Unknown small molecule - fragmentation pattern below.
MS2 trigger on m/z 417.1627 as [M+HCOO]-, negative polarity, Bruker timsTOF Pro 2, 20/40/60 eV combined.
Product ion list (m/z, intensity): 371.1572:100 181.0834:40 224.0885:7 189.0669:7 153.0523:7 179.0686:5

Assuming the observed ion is [M+HCOO]-, M is 417.1627 - 44.9982 = 372.1645 Da.
78 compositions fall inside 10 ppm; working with C21H22F2N2O2 (-1.2 ppm; RDBE 11).
Interpreting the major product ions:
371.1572 C21H21F2N2O2-, loss of formic acid from the adduct (CH2O2)
189.0669 C10H9N2O2-, loss of C12H14F2O2
181.0834 C11H11F2-, loss of C11H12N2O4
179.0686 C11H9F2-, loss of C11H14N2O4
153.0523 C9H7F2-, loss of C13H16N2O4
Fragment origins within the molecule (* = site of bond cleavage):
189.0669 *C(=O)NCc1ccc(NC(C)=O)cc1
181.0834 *C1(c2cc(F)cc(F)c2)CCCC1
179.0686 *C1(c2cc(F)cc(F)c2)CCCC1
So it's CC(=O)Nc1ccc(CNC(=O)C2(c3cc(F)cc(F)c3)CCCC2)cc1, which fits C21H22F2N2O2.
